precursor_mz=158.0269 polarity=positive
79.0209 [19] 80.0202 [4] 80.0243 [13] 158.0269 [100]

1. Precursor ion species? [M+H]+
2. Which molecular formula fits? C6H7NO2S
3. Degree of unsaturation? 4
4. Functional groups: carboxylic acid, thiazole
5. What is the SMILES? Cc1ncc(CC(=O)O)s1
6. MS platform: Orbitrap ID-X
7. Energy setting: 15% (normalized)
